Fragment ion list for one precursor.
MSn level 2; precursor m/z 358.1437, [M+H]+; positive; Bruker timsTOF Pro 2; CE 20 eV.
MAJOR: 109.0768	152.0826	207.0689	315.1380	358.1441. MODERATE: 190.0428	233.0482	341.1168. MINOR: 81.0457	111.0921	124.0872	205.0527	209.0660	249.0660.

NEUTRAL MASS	357.1356
PRECURSOR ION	C18H21ClN5O+
NEUTRAL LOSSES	H3N (ammonia) to 341.1168
FORMULA	C18H20ClN5O
RDBE	11
SMILES	CCn1ccc(CNC(=O)N2CCn3c(cc4c(Cl)cccc43)C2)n1
